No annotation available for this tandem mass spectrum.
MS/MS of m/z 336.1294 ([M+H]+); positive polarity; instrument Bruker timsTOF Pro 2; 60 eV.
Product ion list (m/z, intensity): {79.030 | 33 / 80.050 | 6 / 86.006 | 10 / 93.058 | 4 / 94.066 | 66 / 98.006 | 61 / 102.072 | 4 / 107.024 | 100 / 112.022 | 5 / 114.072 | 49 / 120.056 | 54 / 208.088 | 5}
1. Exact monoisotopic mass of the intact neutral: 335.1216
2. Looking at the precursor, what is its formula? C15H19FN5OS+
3. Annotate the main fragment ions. 208.088 C10H11FN3O+; 120.056 C6H6N3+; 114.072 C6H9FN+; 107.024 C5H3N2O+; 98.006 C4H4NS+; 94.066 C6H8N+; 86.006 C3H4NS+; 80.050 C5H6N+
4. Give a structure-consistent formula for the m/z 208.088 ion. C10H11FN3O+
5. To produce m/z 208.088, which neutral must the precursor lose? C5H8N2S
6. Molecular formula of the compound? C15H18FN5OS
7. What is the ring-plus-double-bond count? 9
8. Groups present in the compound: amide; tertiary amine; pyrrolidine; thiazole; pyrimidine
9. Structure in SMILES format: CN(CC1CC(F)CN1Cc1nccs1)C(=O)c1cncnc1
